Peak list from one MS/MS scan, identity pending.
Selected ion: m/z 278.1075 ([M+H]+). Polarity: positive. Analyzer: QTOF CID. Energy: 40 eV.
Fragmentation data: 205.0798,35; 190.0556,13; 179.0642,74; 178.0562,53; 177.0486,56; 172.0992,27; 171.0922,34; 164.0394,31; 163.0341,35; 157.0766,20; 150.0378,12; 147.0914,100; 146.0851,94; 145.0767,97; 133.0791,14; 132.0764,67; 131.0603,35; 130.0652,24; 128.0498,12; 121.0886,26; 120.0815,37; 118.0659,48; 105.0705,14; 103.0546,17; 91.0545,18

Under [M+H]+, neutral M equals 278.1075 - 1.0073 = 277.1002 Da.
25 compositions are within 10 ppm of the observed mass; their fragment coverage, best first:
C12H15N5OS +1.8 ppm, 90%
C9H16FN5O2S -2.3 ppm, 78%
C9H13F2N5O3 +5.7 ppm, 77%
C7H18F2N3O4P -0.3 ppm, 76%
In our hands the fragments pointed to C12H15N5OS: +1.8 ppm, RDBE 8.
Identify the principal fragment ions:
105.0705 C8H9+, loss of C4H7N5OS
103.0546 C8H7+, loss of C4H9N5OS
91.0545 C7H7+, loss of C5H9N5OS
Annotated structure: 2-{[1-(2,6-dimethylphenyl)-1H-1,2,3,4-tetrazol-5-yl]sulfanyl}propanamide (C12H15N5OS), Cc1cccc(C)c1-n1nnnc1SC(C)C(N)=O
